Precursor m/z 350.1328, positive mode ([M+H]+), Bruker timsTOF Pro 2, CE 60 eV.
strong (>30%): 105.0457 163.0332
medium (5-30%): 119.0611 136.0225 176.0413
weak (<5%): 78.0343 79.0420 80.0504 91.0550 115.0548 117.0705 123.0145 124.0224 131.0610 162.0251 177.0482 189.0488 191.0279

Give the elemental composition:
C20H19N3OS
Proposed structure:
O=C(c1cnc(-c2ccncc2)s1)N1CCC(c2ccccc2)CC1
